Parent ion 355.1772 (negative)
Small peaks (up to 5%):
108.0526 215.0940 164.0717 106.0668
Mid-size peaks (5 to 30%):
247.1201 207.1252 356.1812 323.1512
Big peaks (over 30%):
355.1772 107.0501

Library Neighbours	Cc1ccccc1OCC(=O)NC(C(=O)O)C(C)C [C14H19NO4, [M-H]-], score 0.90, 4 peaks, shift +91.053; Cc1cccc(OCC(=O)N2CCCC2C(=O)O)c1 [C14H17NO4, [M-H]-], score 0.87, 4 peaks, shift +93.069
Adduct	[M-H]-
Neutral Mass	356.1848
Formula	C19H24N4O3
Fragments	323.1512 C18H19N4O2-, 247.1201 C12H15N4O2-, 207.1252 C10H15N4O-, 107.0501 C7H7O-
Groups	amide; methoxy; benzene ring; pyrrolidine
Smiles	C1(c2nc(C3CC3)n[nH]2)CC(OC)CN1C(=O)COc1ccc(C)cc1
Instrument	Bruker timsTOF Pro 2
Collision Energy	20 eV
Ccs	201.9
